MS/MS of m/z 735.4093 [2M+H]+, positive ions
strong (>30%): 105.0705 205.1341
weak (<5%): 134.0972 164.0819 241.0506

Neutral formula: C20H25N5O2. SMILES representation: Cc1ccc(CN2CCC(NC(=O)NC3CCc4[nH]ncc4C3)C2=O)cc1. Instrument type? Bruker timsTOF Pro 2. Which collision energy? 60 eV. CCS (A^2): 276.9.
